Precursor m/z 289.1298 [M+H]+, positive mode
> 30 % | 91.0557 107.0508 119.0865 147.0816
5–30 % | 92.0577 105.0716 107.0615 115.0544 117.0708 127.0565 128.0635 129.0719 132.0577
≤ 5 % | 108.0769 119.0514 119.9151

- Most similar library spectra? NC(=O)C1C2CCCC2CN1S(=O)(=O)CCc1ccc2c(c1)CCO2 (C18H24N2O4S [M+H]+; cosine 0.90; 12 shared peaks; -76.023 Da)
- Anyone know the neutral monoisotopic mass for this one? 288.1222
- State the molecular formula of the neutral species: C14H16N4O3
- Notes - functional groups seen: amide, benzene ring
- Predicted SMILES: C=CCOc1ccc(CN(C)C(=O)c2nc(=O)[nH][nH]2)cc1
- Instrument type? Bruker timsTOF Pro 2
- Which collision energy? 40 eV
- Collision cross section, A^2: 257.7
